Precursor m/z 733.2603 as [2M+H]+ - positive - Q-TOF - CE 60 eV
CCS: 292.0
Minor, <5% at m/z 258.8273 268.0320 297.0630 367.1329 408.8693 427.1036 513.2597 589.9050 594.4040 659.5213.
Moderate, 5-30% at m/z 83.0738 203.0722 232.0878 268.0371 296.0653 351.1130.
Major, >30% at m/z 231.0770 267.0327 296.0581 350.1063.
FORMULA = C17H22N2O5S
SMILES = CCOC(=O)c1oc2ccc(S(=O)(=O)N3CCCC(N)C3)cc2c1C
